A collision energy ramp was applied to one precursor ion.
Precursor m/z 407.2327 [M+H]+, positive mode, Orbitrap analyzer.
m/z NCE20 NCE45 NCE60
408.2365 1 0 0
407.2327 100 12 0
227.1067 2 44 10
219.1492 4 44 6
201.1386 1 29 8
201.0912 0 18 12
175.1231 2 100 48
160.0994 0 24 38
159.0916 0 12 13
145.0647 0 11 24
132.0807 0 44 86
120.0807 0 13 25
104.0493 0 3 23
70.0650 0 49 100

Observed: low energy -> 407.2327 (C25H31N2O3+) base peak; high energy -> 70.0650 (C4H8N+) base peak.
Fragments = 227.1067 C15H15O2+; 219.1492 C13H19N2O+; 201.1386 C13H17N2+; 201.0912 C13H13O2+; 175.1231 C11H15N2+; 160.0994 C10H12N2+; 159.0916 C10H11N2+; 145.0647 C10H9O+
Formula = C25H30N2O3
Smiles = C1CCc2c(oc3ccc(OCC(O)CN4CCN(c5ccccc5)CC4)cc23)C1
Name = 1-(4-phenyl-1-piperazinyl)-3-(6,7,8,9-tetrahydrodibenzo[b,d]furan-2-yloxy)-2-propanol
